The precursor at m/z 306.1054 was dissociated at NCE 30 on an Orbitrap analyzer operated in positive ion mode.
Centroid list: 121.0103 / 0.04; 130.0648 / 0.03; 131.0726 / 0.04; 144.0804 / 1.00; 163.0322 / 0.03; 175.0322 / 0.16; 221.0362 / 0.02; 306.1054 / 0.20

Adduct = [M+H]+
Neutral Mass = 305.0987
Formula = C18H15N3S
Groups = benzene ring, indole
Smiles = Cc1cc2ccccc2n1Cc1nnc(-c2ccccc2)s1
